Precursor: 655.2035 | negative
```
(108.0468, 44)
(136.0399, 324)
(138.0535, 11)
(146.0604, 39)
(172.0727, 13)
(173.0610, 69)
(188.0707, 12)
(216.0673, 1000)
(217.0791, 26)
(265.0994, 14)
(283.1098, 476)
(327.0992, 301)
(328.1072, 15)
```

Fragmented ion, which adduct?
[2M-H]-
Uncharged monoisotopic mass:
328.1059
Formula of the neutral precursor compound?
C17H16N2O5
Top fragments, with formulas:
327.0992 C17H15N2O5-, 283.1098 C16H15N2O3-, 146.0604 C9H8NO-, 136.0399 C7H6NO2-, 108.0468 C6H6NO-
Rings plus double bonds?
11
Propose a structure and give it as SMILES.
O=C(NC(C(=O)O)c1ccc2c(c1)CCO2)c1cc(C2CC2)no1
Instrument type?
Bruker timsTOF Pro 2
CE:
40 eV
Collision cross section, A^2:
253.3
